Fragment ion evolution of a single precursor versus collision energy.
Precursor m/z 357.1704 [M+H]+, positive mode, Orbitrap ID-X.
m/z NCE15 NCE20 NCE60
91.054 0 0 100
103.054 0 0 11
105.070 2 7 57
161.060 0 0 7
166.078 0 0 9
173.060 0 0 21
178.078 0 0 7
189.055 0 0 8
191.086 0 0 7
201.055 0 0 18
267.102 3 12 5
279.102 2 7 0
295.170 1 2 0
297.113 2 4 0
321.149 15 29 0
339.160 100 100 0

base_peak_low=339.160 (C21H23O4+); base_peak_high=91.054 (C7H7+)
Annotate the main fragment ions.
339.160 C21H23O4+; 321.149 C21H21O3+; 267.102 C17H15O3+; 201.055 C12H9O3+; 173.060 C11H9O2+; 105.070 C8H9+; 103.054 C8H7+; 91.054 C7H7+
Anyone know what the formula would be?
C21H24O5
Class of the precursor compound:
Stilbenes
Propose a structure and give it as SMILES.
COc1cc(CCc2ccccc2)c(C(=O)O)c2c1CC(C(C)(C)O)O2
